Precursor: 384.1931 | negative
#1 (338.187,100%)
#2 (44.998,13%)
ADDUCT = [M+HCOO]-
FORMULA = C20H25N3O2
FRAGMENTS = 338.187 C20H24N3O2-
RDBE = 10
SMILES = CN1CCC(CNC(=O)CNC(=O)c2ccc3ccccc3c2)CC1
INSTRUMENT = Orbitrap ID-X
COLLISION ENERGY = NCE 20
